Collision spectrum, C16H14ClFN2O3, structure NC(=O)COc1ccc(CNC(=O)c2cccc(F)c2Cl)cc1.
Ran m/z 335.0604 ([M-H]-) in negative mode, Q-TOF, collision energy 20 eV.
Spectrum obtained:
Mz: [120.0451, 128.9921, 132.0450, 147.0334, 162.0566, 171.9971, 205.0602, 335.0602]
intensity: [31, 34, 42, 8, 46, 100, 11, 34]
ion: ["C7H6NO-", "C6H3ClF-", "C8H6NO-", null, "C9H8NO2-", "C7H4ClFNO-", null, "C16H13ClFN2O3-"]
CCS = 183.4
